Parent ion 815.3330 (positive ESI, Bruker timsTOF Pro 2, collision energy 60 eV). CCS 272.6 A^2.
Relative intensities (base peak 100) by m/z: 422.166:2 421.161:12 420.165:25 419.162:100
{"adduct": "[2M+Na]+", "formula": "C19H28N2O5S"}
